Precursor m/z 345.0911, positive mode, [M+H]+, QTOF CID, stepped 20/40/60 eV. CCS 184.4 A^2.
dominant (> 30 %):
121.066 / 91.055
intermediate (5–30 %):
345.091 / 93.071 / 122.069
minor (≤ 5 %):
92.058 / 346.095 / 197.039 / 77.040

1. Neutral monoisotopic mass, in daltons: 344.0831
2. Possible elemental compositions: C17H16N2O4S (+2.2 ppm), C19H18Cl2N2 (-2.6 ppm), C16H19F2O2PS (+7.8 ppm); 102 CHNOPSFCl formulas within 10 ppm
3. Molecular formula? C17H16N2O4S
4. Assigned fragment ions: 121.066 C8H9O+; 93.071 C7H9+; 91.055 C7H7+
5. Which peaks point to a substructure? 91.055 = benzyl/tropylium
6. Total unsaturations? 11
7. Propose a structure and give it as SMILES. COc1ccccc1Cc1nc(-c2ccc(S(C)(=O)=O)cc2)no1
